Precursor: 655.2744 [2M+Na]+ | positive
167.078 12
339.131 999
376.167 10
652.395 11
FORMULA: C17H20N2O4
FRAGMENTS: 339.131 C17H20N2NaO4+
RDBE: 9
SMILES: O=C(O)c1cccc(C(=O)N2CCC(NC(=O)C3CC3)CC2)c1
NAME: 3-(4-cyclopropaneamidopiperidine-1-carbonyl)benzoic acid
INSTRUMENT: Bruker timsTOF Pro 2
COLLISION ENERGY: 40 eV
CCS: 238.3
